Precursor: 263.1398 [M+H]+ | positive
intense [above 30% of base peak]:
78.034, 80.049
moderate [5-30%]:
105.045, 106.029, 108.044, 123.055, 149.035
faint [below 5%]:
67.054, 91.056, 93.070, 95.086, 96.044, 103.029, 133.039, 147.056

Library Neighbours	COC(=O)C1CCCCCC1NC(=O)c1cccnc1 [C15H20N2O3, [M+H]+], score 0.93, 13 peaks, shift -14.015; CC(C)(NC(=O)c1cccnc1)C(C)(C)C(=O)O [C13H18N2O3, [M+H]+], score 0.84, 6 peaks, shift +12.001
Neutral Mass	262.1317
Formula	C14H18N2O3
Precursor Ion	C14H19N2O3+
Smiles	O=C(NC1CCCCCC1C(=O)O)c1cccnc1
Instrument	Bruker timsTOF Pro 2
Collision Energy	60 eV
Ccs	167.5
